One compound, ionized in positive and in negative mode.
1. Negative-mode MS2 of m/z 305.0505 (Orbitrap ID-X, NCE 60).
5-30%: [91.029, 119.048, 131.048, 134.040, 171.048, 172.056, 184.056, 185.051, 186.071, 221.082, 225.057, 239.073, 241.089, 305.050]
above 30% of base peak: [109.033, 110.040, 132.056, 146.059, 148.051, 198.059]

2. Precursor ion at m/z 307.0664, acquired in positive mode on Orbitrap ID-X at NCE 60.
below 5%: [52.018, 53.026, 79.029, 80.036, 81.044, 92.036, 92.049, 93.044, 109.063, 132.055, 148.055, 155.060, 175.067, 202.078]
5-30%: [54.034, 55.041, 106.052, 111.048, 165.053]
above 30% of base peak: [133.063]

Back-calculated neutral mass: 306.0578 from 305.0505 as [M-H]-, 306.0591 from 307.0664 as [M+H]+.
1. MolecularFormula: C13H11FN4O2S
2. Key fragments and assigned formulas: from the [M+H]+ precursor, 133.063 C7H7N3+; 132.055 C7H6N3+
3. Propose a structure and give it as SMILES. Cc1nnc2ccc(S(=O)(=O)Nc3ccc(F)cc3)cn12
